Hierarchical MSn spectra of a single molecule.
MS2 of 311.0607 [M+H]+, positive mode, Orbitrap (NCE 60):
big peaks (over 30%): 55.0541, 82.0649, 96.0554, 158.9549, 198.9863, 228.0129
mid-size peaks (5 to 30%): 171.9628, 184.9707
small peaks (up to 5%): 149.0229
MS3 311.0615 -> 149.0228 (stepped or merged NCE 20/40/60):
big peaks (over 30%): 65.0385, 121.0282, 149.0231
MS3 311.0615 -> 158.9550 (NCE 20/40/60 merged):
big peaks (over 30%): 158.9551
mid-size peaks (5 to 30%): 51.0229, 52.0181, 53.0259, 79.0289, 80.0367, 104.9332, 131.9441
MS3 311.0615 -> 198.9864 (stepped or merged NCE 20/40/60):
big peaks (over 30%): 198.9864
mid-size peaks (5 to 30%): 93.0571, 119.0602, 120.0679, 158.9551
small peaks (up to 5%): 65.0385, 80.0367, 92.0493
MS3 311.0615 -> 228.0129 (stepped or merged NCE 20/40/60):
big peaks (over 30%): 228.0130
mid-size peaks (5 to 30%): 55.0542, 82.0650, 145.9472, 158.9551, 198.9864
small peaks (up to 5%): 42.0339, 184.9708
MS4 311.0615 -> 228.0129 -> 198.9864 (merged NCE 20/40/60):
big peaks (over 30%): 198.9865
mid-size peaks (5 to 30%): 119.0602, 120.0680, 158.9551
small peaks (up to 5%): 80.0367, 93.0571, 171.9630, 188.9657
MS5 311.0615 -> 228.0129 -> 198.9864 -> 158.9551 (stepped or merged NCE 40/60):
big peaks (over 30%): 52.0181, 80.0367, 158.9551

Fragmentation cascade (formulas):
C11H16BrN6+ -(C7H12N4)-> C4H4BrN2+
C11H16BrN6+ -(C4H8N4)-> C7H8BrN2+
C11H16BrN6+ -(C3H5N3)-> C8H11BrN3+ -(CH3N)-> C7H8BrN2+ -(C3H4)-> C4H4BrN2+
FORMULA	C11H15BrN6
SMILES	Cn1ncnc1CN1CC(Cn2cc(Br)cn2)C1
